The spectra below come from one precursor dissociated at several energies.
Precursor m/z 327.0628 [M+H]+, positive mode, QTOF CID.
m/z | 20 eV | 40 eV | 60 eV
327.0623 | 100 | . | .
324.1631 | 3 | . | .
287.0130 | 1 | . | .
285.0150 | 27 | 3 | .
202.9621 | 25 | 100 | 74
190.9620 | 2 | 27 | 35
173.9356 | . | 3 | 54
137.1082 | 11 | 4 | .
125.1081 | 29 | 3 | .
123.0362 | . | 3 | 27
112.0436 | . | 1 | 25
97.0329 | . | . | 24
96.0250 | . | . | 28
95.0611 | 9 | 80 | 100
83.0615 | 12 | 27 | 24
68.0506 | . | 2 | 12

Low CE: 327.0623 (C13H17BrFN4+) most intense. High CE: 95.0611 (C5H7N2+) most intense.
Fragment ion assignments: 285.0150 C10H11BrFN4+; 202.9621 C6H5BrFN2+; 190.9620 C5H5BrFN2+; 173.9356 C5H2BrFN+; 137.1082 C8H13N2+; 125.1081 C7H13N2+; 123.0362 C6H4FN2+; 112.0436 C5H5FN2+. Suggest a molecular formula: C13H16BrFN4. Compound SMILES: Cc1nn(C(C)C)cc1CNc1ncc(F)cc1Br.
